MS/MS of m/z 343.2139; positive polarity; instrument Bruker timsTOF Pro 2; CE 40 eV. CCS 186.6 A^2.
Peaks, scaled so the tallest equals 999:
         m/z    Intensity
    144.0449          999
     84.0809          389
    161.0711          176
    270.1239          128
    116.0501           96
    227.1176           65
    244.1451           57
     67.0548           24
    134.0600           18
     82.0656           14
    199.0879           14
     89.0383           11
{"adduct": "[M+H]+", "neutral_mass": "342.2056", "fragments": "270.1239 C15H16N3O2+; 244.1451 C14H18N3O+; 227.1176 C14H15N2O+; 161.0711 C9H9N2O+; 144.0449 C9H6NO+; 116.0501 C8H6N+; 84.0809 C5H10N+", "diagnostic_ions": "84.0809 = tetrahydropyridinium (piperidine type)", "formula": "C19H26N4O2", "rdbe": "9", "groups": "amide, nitrile, urea, benzene ring, piperidine", "smiles": "CC(C)(C)NC(=O)N1CCC(NC(=O)c2cccc(CC#N)c2)CC1"}
